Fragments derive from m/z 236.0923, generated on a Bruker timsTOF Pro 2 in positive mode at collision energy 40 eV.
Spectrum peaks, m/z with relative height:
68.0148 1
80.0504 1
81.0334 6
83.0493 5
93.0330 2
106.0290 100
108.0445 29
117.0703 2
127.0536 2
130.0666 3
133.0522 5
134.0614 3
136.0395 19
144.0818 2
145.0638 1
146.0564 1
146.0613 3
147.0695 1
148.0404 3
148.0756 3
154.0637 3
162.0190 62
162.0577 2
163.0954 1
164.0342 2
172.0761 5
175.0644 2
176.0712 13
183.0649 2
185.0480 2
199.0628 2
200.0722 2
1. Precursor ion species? [M+H-NH3]+
2. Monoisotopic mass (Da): 252.1110
3. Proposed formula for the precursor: C12H14NO4+
4. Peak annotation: 176.0712 C10H10NO2+; 162.0190 C8H4NO3+; 136.0395 C7H6NO2+; 108.0445 C6H6NO+; 106.0290 C6H4NO+
5. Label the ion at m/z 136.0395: C7H6NO2+
6. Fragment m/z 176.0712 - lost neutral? C2H4O2
7. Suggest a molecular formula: C12H16N2O4
8. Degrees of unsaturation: 6
9. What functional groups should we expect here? amide, phenol, alcohol, benzene ring
10. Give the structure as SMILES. CC(C)C(O)C(=O)Nc1ccc(O)cc1C(N)=O
